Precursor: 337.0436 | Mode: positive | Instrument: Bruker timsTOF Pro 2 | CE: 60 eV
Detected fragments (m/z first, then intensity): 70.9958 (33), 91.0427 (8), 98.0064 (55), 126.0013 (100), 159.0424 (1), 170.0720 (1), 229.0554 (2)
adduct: [M+H]+
formula: C13H12N4O3S2
precursor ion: C13H13N4O3S2+
smiles: Cc1ncsc1-c1nc(-c2cccc(NS(C)(=O)=O)c2)no1
name: N-{3-[5-(4-methyl-1,3-thiazol-5-yl)-1,2,4-oxadiazol-3-yl]phenyl}methanesulfonamide
